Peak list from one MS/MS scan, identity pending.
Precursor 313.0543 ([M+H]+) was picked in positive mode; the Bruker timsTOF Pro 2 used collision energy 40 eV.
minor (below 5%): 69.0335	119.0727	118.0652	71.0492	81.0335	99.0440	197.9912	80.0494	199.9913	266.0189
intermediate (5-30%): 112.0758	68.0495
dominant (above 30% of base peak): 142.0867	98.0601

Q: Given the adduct [M+H]+, what is the neutral mass? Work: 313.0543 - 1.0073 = 312.0470 Da.
Allowing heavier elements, C13H17BrN2O2 fits at -1.0 ppm (RDBE 6).
Formulas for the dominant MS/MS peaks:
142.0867 C7H12NO2+, loss of C6H6BrN
112.0758 C6H10NO+, loss of C7H8BrNO
98.0601 C5H8NO+, loss of C8H10BrNO
69.0335 C4H5O+, loss of C9H13BrN2O
68.0495 C4H6N+, loss of C9H12BrNO2
With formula C13H17BrN2O2, the structure that explains the spectrum is O=C(NCCNc1cccc(Br)c1)C1CCOC1.
